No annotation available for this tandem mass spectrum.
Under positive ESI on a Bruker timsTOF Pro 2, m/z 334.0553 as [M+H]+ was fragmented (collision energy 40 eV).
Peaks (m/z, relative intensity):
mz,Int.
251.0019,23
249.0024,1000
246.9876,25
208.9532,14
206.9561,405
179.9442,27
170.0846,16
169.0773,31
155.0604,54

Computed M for [M+H]+: 334.0553 - 1.0073 = 333.0480
Elemental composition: C15H16BrN3O, +1.0 ppm, RDBE 9.
Observed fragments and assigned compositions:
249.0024 C11H10BrN2+, loss of C4H7NO
206.9561 C8H4BrN2+, loss of C7H13NO
169.0773 C11H9N2+, loss of C4H8BrNO
155.0604 C10H7N2+, loss of C5H10BrNO
Structural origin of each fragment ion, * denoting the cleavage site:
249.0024 *C1CCCN1c1ccc(C#N)cc1Br
206.9561 *CN(*)c1ccc(C#N)cc1Br
169.0773 *c1cc(C#N)ccc1N1CCCC1*
The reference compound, N#Cc1ccc(N2CCCC2C(=O)NC2CC2)c(Br)c1, has the formula C15H16BrN3O.
